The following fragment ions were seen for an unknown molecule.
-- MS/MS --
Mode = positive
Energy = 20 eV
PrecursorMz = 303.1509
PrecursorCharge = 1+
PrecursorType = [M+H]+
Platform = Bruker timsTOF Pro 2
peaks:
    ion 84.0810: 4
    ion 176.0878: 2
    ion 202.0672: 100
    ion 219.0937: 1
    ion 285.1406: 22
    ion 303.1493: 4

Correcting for [M+H]+, the parent compound comes out at 303.1509 - 1.0073 = 302.1436 Da.
Elemental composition C17H19FN2O2 (+1.9 ppm, RDBE 9), picked from 31 formulas within 10 ppm.
Fragment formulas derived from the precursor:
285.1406 C17H18FN2O+, loss of water (H2O)
202.0672 C12H9FNO+, loss of C5H11NO
84.0810 C5H10N+, loss of C12H10FNO2
Bond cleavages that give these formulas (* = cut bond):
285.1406 *CC1(CNC(=O)c2ccc(-c3ccc(F)cc3)n2C)CC1
202.0672 *C(=O)c1ccc(-c2ccc(F)cc2)n1C
84.0810 *CC1(CN*)CC1
Conclusion: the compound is Cn1c(C(=O)NCC2(CO)CC2)ccc1-c1ccc(F)cc1, formula C17H19FN2O2.
